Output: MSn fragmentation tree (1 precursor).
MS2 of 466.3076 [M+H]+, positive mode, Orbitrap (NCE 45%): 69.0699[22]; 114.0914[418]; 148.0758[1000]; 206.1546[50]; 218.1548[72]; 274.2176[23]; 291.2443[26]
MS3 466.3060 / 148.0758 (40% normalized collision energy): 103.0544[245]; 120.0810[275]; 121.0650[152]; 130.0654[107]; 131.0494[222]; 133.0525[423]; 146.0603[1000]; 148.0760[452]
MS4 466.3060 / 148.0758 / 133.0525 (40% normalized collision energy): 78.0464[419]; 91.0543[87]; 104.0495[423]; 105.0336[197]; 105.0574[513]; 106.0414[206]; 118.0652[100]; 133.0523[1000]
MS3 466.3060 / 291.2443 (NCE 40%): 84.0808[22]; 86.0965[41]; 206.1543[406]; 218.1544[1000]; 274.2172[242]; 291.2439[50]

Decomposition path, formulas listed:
C28H40N3O3+, minus C19H30N2O2 gives C9H10NO+, minus CH3 gives C8H7NO+
C28H40N3O3+, minus C10H9NO2 gives C18H31N2O+
FORMULA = C28H39N3O3
CLASS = Phenylpiperidines
NAME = JDTic
SMILES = CC(C)C(CN1CCC(C)(c2cccc(O)c2)C(C)C1)NC(=O)C1Cc2ccc(O)cc2CN1
